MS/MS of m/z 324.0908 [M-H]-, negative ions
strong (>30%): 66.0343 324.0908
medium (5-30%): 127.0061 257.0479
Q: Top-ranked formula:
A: C18H16ClN3O
Q: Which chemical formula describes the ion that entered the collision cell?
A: C18H15ClN3O-
Q: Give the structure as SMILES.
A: n1(C(CC(=O)Nc2ccc(Cl)nc2)c2ccccc2)cccc1
Q: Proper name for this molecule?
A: EiM08-39230
Q: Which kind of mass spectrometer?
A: Orbitrap ID-X
Q: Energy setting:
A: NCE 20/45/60 merged
